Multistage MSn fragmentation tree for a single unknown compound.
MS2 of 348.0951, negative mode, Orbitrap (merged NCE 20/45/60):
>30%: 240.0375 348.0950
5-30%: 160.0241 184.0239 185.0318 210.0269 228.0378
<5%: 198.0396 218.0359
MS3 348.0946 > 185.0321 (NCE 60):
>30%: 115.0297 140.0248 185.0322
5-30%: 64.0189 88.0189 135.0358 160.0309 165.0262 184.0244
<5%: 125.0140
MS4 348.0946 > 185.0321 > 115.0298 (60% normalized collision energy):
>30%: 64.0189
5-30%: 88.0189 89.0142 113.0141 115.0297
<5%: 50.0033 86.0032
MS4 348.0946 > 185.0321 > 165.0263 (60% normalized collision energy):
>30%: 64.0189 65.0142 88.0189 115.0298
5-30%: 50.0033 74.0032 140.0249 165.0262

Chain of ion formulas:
C17H13F3N3O2- -(C9H9NO2)-> C8H4F3N2- -(CHF3)-> C7H3N2-
C17H13F3N3O2- -(C9H9NO2)-> C8H4F3N2- -(FH)-> C8H3F2N2-
{"adduct": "[M-H]-", "formula": "C17H14F3N3O2", "smiles": "O=C(NCCc1ccc(O)cc1)c1ccc2nc(C(F)(F)F)[nH]c2c1", "name": "N-[2-(4-hydroxyphenyl)ethyl]-2-(trifluoromethyl)-1H-benzimidazole-6-carboxamide"}
